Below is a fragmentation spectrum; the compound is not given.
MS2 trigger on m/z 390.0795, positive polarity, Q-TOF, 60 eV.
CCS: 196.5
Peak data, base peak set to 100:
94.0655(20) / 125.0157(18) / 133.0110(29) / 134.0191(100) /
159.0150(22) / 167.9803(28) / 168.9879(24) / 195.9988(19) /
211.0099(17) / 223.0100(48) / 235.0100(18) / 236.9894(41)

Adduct [M+H]+ -> M = 390.0795 - 1.0073 = 389.0722 Da
169 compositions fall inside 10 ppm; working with C17H16ClN5O2S (+2.3 ppm; RDBE 12).
Fragment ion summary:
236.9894 C10H6ClN2OS+, loss of C7H11N3O
211.0099 C9H8ClN2S+, loss of C8H9N3O2
195.9988 C9H7ClNS+, loss of C8H10N4O2
159.0150 C9H5NS+, loss of C8H12ClN4O2
125.0157 C7H6Cl+, loss of C10H11N5O2S; chlorobenzyl
Fragments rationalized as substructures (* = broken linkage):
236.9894 *C(=O)Nc1nc(-c2ccccc2Cl)cs1
211.0099 *Nc1nc(-c2ccccc2Cl)cs1
195.9988 *c1nc(-c2ccccc2Cl)cs1
159.0150 *c1nc(-c2ccccc2*)cs1
Verdict: CC1(Cn2cc(C(=O)Nc3nc(-c4ccccc4Cl)cs3)nn2)COC1 (formula C17H16ClN5O2S).
